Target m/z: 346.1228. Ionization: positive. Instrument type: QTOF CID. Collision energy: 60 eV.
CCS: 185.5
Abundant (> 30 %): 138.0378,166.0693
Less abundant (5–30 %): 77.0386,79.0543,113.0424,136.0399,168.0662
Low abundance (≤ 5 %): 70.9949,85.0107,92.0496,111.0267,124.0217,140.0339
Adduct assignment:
[M+H]+
Neutral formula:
C17H19N3O3S
What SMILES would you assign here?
COC(=O)c1ccc(C(=O)NCCc2nc3c(s2)CCCC3)nc1
